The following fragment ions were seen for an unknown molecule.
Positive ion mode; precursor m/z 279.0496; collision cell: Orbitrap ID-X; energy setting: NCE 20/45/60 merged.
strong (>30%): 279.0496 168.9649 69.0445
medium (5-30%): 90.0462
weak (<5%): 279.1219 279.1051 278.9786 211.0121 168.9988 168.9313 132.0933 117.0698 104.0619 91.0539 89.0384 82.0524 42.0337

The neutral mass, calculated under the [M+H]+ assumption, is 279.0496 - 1.0073 = 278.0423 Da.
The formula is C13H15BrN2 (+1.7 ppm, RDBE 7).
Major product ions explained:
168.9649 C7H6Br+, loss of C6H10N2
104.0619 C8H8+, loss of C5H8BrN2
90.0462 C7H6+, loss of C6H10BrN2
69.0445 C3H5N2+, loss of C10H11Br
Top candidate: Heme Oxygenase-1-IN-1, C13H15BrN2, SMILES Brc1ccc(CCCCn2ccnc2)cc1
